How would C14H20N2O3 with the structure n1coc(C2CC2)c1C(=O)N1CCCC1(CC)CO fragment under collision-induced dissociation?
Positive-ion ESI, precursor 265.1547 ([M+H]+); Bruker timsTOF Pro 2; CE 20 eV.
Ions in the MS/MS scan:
95.0865 11
108.0454 6
112.1130 4
136.0402 60
153.0667 5
165.0665 28
247.1448 100
265.1562 9
